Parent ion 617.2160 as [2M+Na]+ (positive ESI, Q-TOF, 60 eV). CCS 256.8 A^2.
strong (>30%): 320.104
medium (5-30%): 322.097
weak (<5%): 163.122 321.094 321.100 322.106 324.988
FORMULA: C15H20ClNO3
